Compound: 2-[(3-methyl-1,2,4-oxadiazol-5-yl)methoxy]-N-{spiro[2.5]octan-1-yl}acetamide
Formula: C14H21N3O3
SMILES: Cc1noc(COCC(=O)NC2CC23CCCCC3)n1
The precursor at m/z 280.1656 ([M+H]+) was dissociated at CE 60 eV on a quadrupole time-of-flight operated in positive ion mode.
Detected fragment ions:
MZ=67.054|INT=7[C5H7+] MZ=77.039|INT=10[C6H5+] MZ=79.055|INT=35[C6H7+] MZ=81.070|INT=30[C6H9+] MZ=91.054|INT=9[C7H7+] MZ=97.040|INT=100[C4H5N2O+] MZ=107.086|INT=8[C8H11+] MZ=109.102|INT=15[C8H13+].
CCS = 169.0
